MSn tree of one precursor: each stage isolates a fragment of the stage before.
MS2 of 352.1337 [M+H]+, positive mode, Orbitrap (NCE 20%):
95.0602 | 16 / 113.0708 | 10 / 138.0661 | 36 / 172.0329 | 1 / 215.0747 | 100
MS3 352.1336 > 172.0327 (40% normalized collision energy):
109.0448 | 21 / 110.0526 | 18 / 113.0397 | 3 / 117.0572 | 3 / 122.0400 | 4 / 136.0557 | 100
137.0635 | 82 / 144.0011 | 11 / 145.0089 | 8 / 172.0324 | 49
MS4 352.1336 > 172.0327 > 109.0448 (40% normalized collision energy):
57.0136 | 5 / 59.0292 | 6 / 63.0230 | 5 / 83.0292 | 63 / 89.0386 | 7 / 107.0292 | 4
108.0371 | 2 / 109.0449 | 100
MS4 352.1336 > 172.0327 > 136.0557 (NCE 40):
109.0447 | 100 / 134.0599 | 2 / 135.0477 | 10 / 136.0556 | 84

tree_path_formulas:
C16H20ClFN5O+ -(C8H12N4O)-> C8H8ClFN+ -(ClH)-> C8H7FN+
{"formula": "C16H19ClFN5O", "smiles": "Cc1cc(CNC(=O)N2CCN(c3ccc(F)cc3Cl)CC2)n[nH]1", "name": "4-(2-chloro-4-fluorophenyl)-N-[(3-methyl-1H-pyrazol-5-yl)methyl]piperazine-1-carboxamide"}
